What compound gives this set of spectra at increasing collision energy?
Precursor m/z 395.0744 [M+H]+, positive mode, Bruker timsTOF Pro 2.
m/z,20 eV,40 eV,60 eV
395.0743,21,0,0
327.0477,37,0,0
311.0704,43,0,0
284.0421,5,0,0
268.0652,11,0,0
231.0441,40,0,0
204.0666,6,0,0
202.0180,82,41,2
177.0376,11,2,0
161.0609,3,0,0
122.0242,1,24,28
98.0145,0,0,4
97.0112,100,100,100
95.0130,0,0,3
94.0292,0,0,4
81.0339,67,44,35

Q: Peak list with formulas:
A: 327.0477 C13H15N2O4S2+, 311.0704 C13H15N2O5S+, 202.0180 C7H8NO4S+, 177.0376 C10H9OS+, 122.0242 C6H4NO2+, 97.0112 C5H5S+, 81.0339 C5H5O+
Q: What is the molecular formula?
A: C17H18N2O5S2
Q: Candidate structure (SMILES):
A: CS(=O)(=O)NCc1ccc(C(=O)N(Cc2ccco2)Cc2cccs2)o1
